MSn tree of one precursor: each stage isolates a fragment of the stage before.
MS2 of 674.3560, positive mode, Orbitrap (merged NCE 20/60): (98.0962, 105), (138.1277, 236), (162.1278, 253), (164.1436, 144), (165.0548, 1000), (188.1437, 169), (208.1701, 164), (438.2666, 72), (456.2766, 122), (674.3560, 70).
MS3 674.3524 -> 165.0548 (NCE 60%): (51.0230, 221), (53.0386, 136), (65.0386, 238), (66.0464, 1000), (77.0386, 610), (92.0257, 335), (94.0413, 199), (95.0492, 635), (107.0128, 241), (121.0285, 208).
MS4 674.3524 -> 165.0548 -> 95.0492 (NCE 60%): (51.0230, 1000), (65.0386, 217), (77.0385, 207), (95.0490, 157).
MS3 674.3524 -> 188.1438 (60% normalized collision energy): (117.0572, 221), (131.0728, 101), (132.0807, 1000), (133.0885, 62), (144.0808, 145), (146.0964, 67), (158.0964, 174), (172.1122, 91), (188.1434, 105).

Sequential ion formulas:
C36H52NO11+ -(C27H43NO8)-> C9H9O3+ -(C3H2O2)-> C6H7O+
C36H52NO11+ -(C23H34O11)-> C13H18N+
adduct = [M+H]+
formula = C36H51NO11
smiles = COc1ccc(C(=O)OC2CCC3(C)C4CCC5C6(O)CC(O)C7(O)C(CN8CC(C)CCC8C7(C)O)C6(O)CC53OC24O)cc1OC
name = veratridine
reported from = Zieria smithii, Zanthoxylum ovalifolium, Xanthorrhoea preissii, Santalum lanceolatum and 23 more
